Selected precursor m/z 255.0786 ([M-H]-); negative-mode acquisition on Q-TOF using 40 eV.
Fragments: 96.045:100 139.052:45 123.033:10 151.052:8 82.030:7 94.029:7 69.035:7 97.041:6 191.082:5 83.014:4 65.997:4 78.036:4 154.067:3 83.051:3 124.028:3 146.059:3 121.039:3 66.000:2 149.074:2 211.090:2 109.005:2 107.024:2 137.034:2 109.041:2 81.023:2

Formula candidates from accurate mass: C11H13FN2O4 (-0.2 ppm), C7H12N8OS (+1.6 ppm), C11H19ClF2S (-2.1 ppm), C14H12N2O3 (+4.2 ppm), C9H18FO5P (-6.7 ppm); 26 CHNOPSFCl formulas within 10 ppm
What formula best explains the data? C11H13FN2O4
Ion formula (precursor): C11H12FN2O4-
Which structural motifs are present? carboxylic acid, amide, pyrrolidine
Elucidated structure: c1(C(=O)N2CCC(F)(C(=O)O)C2)c(C)noc1C
